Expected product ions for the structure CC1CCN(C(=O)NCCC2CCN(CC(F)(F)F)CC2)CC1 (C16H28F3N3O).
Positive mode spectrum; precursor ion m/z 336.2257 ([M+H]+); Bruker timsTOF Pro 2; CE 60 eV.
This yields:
81.070 58 [C6H9+]
82.065 28 [C5H8N+]
83.050 60 [C5H7O+]
83.086 412 [C6H11+]
84.081 232 [C5H10N+]
92.031 334 [C3H4F2N+]
96.082 39 [C6H10N+]
97.065 113 [C6H9O+]
98.097 185 [C6H12N+]
100.113 952 [C6H14N+]
108.082 27
110.021 199 [C3H3F3N+]
112.038 999 [C3H5F3N+]
126.053 145 [C4H7F3N+]
126.092 261 [C7H12NO+]
138.053 301 [C5H7F3N+]
166.085 125 [C7H11F3N+]
194.116 216 [C9H15F3N+]
237.120 50 [C10H16F3N2O+]
Collision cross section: 172.1
